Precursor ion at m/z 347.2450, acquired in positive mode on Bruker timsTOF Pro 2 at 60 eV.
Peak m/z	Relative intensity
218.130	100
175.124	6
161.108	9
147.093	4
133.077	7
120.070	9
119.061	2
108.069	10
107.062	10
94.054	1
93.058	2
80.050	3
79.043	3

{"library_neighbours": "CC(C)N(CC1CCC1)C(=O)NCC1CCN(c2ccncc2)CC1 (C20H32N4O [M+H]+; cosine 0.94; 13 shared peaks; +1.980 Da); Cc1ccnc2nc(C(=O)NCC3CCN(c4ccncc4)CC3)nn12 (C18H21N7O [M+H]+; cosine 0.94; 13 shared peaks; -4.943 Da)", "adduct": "[M+H]+", "neutral_mass": "346.2369", "formula": "C19H30N4O2", "fragments": "218.130 C12H16N3O+; 175.124 C11H15N2+; 161.108 C10H13N2+; 147.093 C9H11N2+; 133.077 C8H9N2+; 120.070 C7H8N2+; 108.069 C6H8N2+; 107.062 C6H7N2+", "smiles": "CCC1(C)CN(C(=O)NCC2CCN(c3ccncc3)CC2)CCO1"}
